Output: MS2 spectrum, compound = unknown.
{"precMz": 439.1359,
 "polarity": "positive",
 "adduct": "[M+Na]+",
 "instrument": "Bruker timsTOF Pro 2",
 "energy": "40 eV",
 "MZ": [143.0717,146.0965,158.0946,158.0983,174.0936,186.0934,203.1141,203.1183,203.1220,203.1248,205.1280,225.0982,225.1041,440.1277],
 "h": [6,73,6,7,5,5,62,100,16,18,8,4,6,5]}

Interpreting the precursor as [M+Na]+ gives M = 439.1359 - 22.9892, i.e. 416.1467 Da.
Accurate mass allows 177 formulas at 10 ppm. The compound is C21H19F3N4O2 (+1.6 ppm, 13 rings plus double bonds).
The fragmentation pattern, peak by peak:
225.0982 C12H14N2NaO+, loss of C9H5F3N2O
203.1183 C12H15N2O+, loss of C9H4F3N2NaO
146.0965 C10H12N+, loss of C11H7F3N3NaO2
For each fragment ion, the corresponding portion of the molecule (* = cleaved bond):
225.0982 *CN1CCC(C(N)=O)(c2ccccc2)C1
203.1183 *CN1CCC(C(N)=O)(c2ccccc2)C1
146.0965 *N1CCC(*)(c2ccccc2)C1
ID: NC(=O)C1(c2ccccc2)CCN(Cc2nc(-c3cccc(C(F)(F)F)c3)no2)C1  FORMULA: C21H19F3N4O2
